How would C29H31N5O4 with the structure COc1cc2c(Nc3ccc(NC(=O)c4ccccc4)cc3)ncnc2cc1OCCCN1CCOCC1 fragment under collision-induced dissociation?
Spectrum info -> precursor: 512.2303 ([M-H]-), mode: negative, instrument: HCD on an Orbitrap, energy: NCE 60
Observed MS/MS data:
mz Int. Annotation
220.051 14
264.065 10
292.059 7
293.067 17
341.103 97 C20H13N4O2-
353.103 7 C21H13N4O2-
355.119 24 C21H15N4O2-
368.089 9 C21H12N4O3-
369.098 100 C21H13N4O3-
371.113 16 C21H15N4O3-
383.114 17 C22H15N4O3-
397.129 9 C23H17N4O3-
